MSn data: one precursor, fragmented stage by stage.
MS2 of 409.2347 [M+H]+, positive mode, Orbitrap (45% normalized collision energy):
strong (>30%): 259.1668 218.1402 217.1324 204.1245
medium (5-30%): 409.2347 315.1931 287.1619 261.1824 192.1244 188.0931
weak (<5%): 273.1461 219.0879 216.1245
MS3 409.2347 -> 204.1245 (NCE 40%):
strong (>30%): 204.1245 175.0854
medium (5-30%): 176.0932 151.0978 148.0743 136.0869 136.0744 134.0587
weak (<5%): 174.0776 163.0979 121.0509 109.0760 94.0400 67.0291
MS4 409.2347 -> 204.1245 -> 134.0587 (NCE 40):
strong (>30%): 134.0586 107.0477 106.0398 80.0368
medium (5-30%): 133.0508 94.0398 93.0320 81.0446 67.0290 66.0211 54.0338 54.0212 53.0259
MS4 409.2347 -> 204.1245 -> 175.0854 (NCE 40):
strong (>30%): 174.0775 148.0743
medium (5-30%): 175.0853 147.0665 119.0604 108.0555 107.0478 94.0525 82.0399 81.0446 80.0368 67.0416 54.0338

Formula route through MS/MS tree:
C22H29N6O2+ -(C12H15NO2)-> C10H14N5+ -(C4H8N)-> C6H6N4+
C22H29N6O2+ -(C12H15NO2)-> C10H14N5+ -(C2H5)-> C8H9N5+
1. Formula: C22H28N6O2
2. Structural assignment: n12c(CCC)cc(N3CCN(C(=O)C(C)Oc4ccccc4)CC3)nc1nnc2C
3. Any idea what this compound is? 1-(4-{3-METHYL-5-PROPYL-[1,2,4]TRIAZOLO[4,3-A]PYRIMIDIN-7-YL}PIPERAZIN-1-YL)-2-PHENOXYPROPAN-1-ONE
